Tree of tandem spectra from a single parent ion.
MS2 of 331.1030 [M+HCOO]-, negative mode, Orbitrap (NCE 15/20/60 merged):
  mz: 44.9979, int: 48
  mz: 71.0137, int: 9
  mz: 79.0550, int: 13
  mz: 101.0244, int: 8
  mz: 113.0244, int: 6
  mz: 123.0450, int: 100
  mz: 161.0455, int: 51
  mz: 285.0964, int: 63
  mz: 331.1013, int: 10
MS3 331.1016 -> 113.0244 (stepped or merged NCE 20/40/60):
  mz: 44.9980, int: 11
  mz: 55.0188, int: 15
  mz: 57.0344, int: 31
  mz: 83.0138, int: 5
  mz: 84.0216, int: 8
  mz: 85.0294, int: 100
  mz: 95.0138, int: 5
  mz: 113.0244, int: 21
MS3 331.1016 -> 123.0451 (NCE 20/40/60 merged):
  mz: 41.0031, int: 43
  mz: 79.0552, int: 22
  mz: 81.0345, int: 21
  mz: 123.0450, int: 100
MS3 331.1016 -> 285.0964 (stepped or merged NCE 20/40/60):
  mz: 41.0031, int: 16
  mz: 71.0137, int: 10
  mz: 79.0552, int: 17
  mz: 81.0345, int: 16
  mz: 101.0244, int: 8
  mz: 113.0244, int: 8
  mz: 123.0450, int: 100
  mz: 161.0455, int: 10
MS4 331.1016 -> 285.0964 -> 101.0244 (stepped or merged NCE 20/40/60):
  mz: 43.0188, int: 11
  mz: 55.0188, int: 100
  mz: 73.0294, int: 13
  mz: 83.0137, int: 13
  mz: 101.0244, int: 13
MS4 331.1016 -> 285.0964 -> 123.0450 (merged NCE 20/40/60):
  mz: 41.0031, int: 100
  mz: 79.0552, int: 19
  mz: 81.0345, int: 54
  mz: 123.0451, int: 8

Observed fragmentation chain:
C14H19O9- -(C9H14O6)-> C5H5O3-
C14H19O9- -(C7H12O7)-> C7H7O2-
C14H19O9- -(CH2O2)-> C13H17O7- -(C9H12O4)-> C4H5O3-
C14H19O9- -(CH2O2)-> C13H17O7- -(C6H10O5)-> C7H7O2-
{"formula": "C13H18O7", "smiles": "Cc1cc(O)cc(OC2OC(CO)C(O)C(O)C2O)c1", "name": "Orcinol glucoside"}
